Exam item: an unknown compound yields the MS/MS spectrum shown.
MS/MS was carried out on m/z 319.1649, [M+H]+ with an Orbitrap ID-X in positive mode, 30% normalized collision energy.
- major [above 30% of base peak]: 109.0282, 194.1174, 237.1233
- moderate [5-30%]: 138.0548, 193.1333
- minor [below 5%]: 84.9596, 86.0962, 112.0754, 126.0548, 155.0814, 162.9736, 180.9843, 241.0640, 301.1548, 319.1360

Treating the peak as [M+H]+ leaves a neutral of 319.1649 - 1.0073 = 318.1576 Da.
Got 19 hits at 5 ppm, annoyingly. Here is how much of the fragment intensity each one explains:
C17H22N2O4 -1.0 ppm, 97%
C12H23ClN6O2 +1.6 ppm, 96%
C11H23N6O3P +2.2 ppm, 96%
C17H22N2O4 is favoured by the fragmentation data (-1.0 ppm; RDBE 8).
Identify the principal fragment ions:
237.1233 C12H17N2O3+, loss of C5H6O
194.1174 C11H16NO2+, loss of C6H7NO2
193.1333 C11H17N2O+, loss of C6H6O3
138.0548 C7H8NO2+, loss of C10H15NO2
109.0282 C6H5O2+, loss of C11H18N2O2
Hence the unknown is c1(C(=O)NCC(C)(C)CNC(=O)c2ccc(C)o2)ccc(C)o1, corresponding to C17H22N2O4.
